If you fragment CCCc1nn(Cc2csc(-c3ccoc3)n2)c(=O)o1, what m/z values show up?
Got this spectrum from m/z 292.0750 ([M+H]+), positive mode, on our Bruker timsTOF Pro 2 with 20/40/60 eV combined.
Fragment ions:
peak_mz | RA | assignment
:-: | :-: | :-:
70.995 | 31 | 
80.050 | 23 | 
86.006 | 7 | C3H4NS+
94.029 | 33 | 
124.022 | 14 | C6H6NS+
151.033 | 15 | 
164.017 | 94 | C8H6NOS+
179.028 | 100 | 
181.026 | 7 | 
189.012 | 19 | 
248.086 | 38 | C12H14N3OS+
292.076 | 79 | C13H14N3O3S+
